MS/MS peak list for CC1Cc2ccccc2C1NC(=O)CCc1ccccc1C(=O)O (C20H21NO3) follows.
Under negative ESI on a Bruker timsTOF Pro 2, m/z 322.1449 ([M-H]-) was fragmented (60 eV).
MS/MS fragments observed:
77.039 153
103.054 229
129.071 999
130.066 24
131.050 184
148.077 194
CCS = 177.4
